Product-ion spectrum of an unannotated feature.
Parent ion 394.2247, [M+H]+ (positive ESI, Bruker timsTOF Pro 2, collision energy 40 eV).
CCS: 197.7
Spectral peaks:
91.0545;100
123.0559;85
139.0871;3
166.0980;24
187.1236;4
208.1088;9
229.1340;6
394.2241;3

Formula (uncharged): C22H27N5O2
Identify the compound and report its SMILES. n1(Cc2ccccc2)nc(C)c(C2COCCN2C(=O)c2cn(C)nc2C)c1C
